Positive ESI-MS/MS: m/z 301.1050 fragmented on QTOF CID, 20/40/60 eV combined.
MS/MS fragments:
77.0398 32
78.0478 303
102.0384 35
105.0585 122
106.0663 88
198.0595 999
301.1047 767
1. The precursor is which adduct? [M+H]+
2. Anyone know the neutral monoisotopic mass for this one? 300.0966
3. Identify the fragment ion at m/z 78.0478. C6H6+
4. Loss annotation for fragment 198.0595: C4H9NS
5. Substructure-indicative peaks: 77.0398 = phenyl
6. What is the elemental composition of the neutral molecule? C13H20N2O2S2
7. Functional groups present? tertiary amine, aniline nitrogen, sulfonamide, thioether, benzene ring
8. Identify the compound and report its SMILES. CCS(=O)(=O)Nc1cccc(CN2CCSCC2)c1
